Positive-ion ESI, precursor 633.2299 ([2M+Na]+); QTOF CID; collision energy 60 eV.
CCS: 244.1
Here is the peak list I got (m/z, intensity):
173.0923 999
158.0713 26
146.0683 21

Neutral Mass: 305.1198
Formula: C15H19N3O2S
Groups: methoxy; benzene ring
Smiles: COc1ccc(S(=O)Cc2nnc(C3CCC3)n2C)cc1
